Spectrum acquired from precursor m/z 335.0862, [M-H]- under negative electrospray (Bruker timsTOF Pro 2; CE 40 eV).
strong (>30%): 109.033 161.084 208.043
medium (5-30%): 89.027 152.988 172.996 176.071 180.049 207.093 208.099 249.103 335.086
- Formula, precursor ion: C16H16FN2O3S-
- List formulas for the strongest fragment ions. 208.043 C10H10NO2S-; 180.049 C9H10NOS-; 172.996 C6H4FNO2S-; 161.084 C10H11NO-; 152.988 C6H3NO2S-
- State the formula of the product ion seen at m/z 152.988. C6H3NO2S-
- Which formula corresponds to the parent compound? C16H17FN2O3S
- What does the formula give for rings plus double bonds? 9
- What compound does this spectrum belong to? N-{4-[(2-fluorophenyl)sulfamoyl]-3,5-dimethylphenyl}acetamide
- Report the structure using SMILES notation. CC(=O)Nc1cc(C)c(S(=O)(=O)Nc2ccccc2F)c(C)c1
